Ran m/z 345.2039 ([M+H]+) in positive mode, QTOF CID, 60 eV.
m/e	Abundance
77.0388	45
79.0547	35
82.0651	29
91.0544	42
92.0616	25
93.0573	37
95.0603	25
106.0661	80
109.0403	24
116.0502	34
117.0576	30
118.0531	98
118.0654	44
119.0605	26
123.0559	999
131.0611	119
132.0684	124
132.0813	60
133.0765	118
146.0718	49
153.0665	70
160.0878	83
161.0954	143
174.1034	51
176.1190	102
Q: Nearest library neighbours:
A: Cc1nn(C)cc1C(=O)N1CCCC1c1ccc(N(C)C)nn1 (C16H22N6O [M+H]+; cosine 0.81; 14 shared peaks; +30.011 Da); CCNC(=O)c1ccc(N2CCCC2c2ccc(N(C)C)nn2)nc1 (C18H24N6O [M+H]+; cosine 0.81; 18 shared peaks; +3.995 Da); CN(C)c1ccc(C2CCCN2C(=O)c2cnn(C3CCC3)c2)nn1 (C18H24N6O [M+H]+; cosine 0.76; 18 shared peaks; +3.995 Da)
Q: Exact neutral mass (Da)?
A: 344.1961
Q: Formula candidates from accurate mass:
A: C17H24N6O2 (+1.6 ppm), C13H29FN2O7 (+2.2 ppm), C17H29FN2O2S (+9.4 ppm); 38 CHNOPSFCl formulas within 10 ppm
Q: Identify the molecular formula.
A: C17H24N6O2
Q: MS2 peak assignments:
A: 176.1190 C10H14N3+; 133.0765 C8H9N2+; 132.0684 C8H8N2+; 131.0611 C8H7N2+; 123.0559 C6H7N2O+
Q: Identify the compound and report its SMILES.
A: COCc1nn(C)cc1C(=O)N1CCCC1c1ccc(N(C)C)nn1
